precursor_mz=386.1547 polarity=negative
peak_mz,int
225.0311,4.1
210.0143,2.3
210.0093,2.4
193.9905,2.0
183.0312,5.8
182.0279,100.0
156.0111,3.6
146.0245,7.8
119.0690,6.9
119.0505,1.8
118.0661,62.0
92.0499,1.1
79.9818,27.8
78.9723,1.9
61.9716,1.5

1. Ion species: [M-H]-
2. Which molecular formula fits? C20H25N3O3S
3. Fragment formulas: 182.0279 C8H8NO2S-; 156.0111 C6H6NO2S-; 118.0661 C8H8N-; 79.9818 H2NO2S-
4. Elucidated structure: CC(NC(=O)N1CCC(c2ccccc2)CC1)c1cccc(S(N)(=O)=O)c1
5. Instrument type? Bruker timsTOF Pro 2
6. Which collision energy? 60 eV
7. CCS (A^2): 193.0
